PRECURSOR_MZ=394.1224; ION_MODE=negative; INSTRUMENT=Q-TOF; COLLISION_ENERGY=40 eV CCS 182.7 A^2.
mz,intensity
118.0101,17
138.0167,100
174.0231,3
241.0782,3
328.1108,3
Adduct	[M+HCOO]-
Neutral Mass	349.1238
Candidate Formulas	C17H17F2N3O3 (+1.1 ppm), C9H24FN5O4S2 (-3.4 ppm), C12H26ClF2N3S2 (+4.9 ppm), C15H17ClFN7 (+6.9 ppm); 77 CHNOPSFCl formulas within 10 ppm
Formula	C17H17F2N3O3
Fragments	241.0782 C14H10FN2O-; 138.0167 C7H2F2N-; 118.0101 C7HFN-
Groups	amide, nitrile, benzene ring, pyrrolidine, aryl fluoride
Smiles	CNC(=O)C12CCOCC1CN(C(=O)c1c(F)cc(C#N)cc1F)C2
